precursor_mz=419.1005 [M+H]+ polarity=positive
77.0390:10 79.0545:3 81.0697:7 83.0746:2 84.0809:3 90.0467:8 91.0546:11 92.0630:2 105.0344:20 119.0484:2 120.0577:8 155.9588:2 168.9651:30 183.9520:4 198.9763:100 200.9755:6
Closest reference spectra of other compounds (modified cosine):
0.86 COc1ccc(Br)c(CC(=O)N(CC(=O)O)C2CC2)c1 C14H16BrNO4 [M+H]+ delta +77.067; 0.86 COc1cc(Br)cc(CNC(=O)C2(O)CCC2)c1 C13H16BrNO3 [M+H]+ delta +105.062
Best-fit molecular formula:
C17H27BrN2O3S
Main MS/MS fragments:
198.9763 C8H8BrO+, 168.9651 C7H6Br+, 91.0546 C7H7+, 90.0467 C7H6+, 77.0390 C6H5+
Structural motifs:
methoxy, secondary amine, sulfonamide, benzene ring, piperidine, aryl bromide
What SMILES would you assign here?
COc1cc(S(=O)(=O)NC2CC(C)(C)NC(C)(C)C2)c(C)cc1Br
Instrument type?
Bruker timsTOF Pro 2
Collision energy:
60 eV
CCS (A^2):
190.2
